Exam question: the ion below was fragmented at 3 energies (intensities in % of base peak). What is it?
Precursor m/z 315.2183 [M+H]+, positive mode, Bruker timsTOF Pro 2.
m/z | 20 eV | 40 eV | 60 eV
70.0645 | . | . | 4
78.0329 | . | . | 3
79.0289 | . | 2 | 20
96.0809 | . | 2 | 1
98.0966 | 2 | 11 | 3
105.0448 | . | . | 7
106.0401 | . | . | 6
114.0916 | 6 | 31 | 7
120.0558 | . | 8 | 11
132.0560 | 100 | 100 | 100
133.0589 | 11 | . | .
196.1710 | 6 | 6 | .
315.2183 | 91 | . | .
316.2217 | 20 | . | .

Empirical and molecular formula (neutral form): C18H26N4O
Structure, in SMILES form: c1cn2c(CN3CCC(OC4CCCCC4)CC3)cnc2cn1
